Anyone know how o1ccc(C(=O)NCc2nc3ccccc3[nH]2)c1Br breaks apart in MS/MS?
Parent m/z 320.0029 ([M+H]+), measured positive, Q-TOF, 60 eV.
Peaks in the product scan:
intermediate, 5–30 %: 77.0390 [C6H5+]	104.9334	106.9129. dominant, > 30 %: 104.0498	116.9337 [C3H2Br+]	130.9129	131.0607 [C8H7N2+]	172.9235 [C5H2BrO2+].
Collision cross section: 164.1
